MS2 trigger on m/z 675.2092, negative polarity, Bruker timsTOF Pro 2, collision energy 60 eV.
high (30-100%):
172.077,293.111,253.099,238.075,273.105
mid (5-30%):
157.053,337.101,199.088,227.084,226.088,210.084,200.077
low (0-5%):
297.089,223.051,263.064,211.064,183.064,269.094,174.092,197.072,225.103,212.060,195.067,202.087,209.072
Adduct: [2M-H]-
Formula: C16H16F2N2O4
Smiles: COc1ccc2cc(C(=O)NC(CC(F)F)C(=O)O)c(C)nc2c1
Name: 4,4-difluoro-2-[(7-methoxy-2-methylquinolin-3-yl)formamido]butanoic acid
